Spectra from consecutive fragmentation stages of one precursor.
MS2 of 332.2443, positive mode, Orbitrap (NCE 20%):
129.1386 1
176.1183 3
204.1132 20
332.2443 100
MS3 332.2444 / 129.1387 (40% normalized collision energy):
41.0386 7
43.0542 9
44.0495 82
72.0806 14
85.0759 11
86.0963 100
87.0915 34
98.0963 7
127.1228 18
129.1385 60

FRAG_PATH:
C18H30N5O+, minus C11H13N3O gives C7H17N2+
Anyone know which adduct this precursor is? [M+H]+. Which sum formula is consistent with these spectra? C18H29N5O. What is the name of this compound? 4-METHYL-2-[3-(4-PROPYLPIPERAZINE-1-CARBONYL)PIPERIDIN-1-YL]PYRIMIDINE. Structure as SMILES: CCCN1CCN(C(=O)C2CCCN(c3nccc(C)n3)C2)CC1.
